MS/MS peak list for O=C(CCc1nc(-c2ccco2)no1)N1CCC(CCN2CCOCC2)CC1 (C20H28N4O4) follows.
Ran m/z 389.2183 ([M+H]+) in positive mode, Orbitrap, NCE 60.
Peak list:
intense (above 30% of base peak): 182.154 [C11H20NO+], 112.112 [C7H14N+], 100.076 [C5H10NO+]
moderate (5-30%): 166.123 [C10H16NO+], 120.044, 100.039, 95.085 [C7H11+], 84.081 [C5H10N+], 82.029 [C4H4NO+], 70.065 [C4H8N+], 67.054 [C5H7+], 56.049 [C3H6N+]
faint (below 5%): 138.128 [C9H16N+], 135.055 [C7H7N2O+], 98.060 [C5H8NO+], 88.076 [C4H10NO+], 72.081 [C4H10N+], 58.065 [C3H8N+], 55.054 [C4H7+], 55.018 [C3H3O+]
